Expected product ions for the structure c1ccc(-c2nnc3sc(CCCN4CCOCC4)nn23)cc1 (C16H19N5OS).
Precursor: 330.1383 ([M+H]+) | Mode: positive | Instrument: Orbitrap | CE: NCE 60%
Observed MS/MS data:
100.0751 <100> C5H10NO+
85.0101 <35>
243.0698 <17> C12H11N4S+
70.0646 <16> C4H8N+
70.9945 <12>
56.0491 <9> C3H6N+
87.0006 <8>
104.0490 <8>
